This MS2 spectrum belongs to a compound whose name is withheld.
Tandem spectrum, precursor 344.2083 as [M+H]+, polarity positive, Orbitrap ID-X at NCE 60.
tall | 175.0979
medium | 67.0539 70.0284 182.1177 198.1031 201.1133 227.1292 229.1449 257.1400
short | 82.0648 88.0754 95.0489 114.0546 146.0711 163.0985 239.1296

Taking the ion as [M+H]+, the neutral mass is 344.2083 - 1.0073 = 343.2010 Da.
15 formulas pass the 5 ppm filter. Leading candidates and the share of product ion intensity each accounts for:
C9H27FN9O2P +0.3 ppm, 95%
C18H25N5O2 +0.6 ppm, 100%
C10H29N7O4S +2.5 ppm, 25%
C17H29NO6 +4.5 ppm, 23%
Best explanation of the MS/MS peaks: C18H25N5O2 (+0.6 ppm, RDBE 9).
Going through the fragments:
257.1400 C14H17N4O+, loss of morpholine (C4H9NO)
229.1449 C13H17N4+, loss of C5H9NO2
227.1292 C13H15N4+, loss of C5H11NO2
201.1133 C11H13N4+, loss of C7H13NO2
198.1031 C12H12N3+, loss of C6H14N2O2
182.1177 C10H16NO2+, loss of C8H10N4
175.0979 C9H11N4+, loss of C9H15NO2
70.0284 C3H4NO+, loss of C15H22N4O
67.0539 C5H7+, loss of C13H19N5O2
Explained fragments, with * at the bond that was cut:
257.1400 *C(=O)C1CCN(c2ncnc3[nH]cc(CC)c23)CC1
229.1449 *C1CCN(c2ncnc3[nH]cc(CC)c23)CC1
227.1292 *C1CCN(c2ncnc3[nH]cc(CC)c23)CC1
182.1177 *CCC(CC*)C(=O)N1CCOCC1
This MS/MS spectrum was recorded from CCc1c[nH]c2ncnc(N3CCC(C(=O)N4CCOCC4)CC3)c12, which has the formula C18H25N5O2.
